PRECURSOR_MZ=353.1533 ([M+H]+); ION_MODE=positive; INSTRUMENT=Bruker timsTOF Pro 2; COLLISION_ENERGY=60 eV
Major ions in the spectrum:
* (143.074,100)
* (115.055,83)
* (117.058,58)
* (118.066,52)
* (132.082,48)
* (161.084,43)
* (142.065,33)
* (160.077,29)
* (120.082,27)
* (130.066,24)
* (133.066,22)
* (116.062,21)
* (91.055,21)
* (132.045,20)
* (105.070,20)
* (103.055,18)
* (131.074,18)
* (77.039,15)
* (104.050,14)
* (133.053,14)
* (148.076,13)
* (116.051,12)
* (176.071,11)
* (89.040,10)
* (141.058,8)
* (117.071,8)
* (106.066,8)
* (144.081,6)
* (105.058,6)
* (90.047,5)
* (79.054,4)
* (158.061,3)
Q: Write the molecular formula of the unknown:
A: C17H24N2O4S
Q: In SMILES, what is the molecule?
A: CC1(C)COC(CNS(=O)(=O)c2ccc3c(c2)CCCC(=O)N3)C1
Q: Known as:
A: N-[(4,4-dimethyloxolan-2-yl)methyl]-2-oxo-2,3,4,5-tetrahydro-1H-1-benzazepine-7-sulfonamide
